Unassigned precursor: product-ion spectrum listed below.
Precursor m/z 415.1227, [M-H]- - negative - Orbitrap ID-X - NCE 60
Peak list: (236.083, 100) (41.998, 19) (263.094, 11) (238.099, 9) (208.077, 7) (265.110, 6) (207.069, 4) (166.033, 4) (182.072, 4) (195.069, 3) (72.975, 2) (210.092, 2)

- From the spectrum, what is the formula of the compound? C23H20N4O2S
- Suggested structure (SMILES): c12c(nc3cc(-c4ccccc4)[nH]n3c1=O)CCN(C(=O)CSc1ccccc1)C2
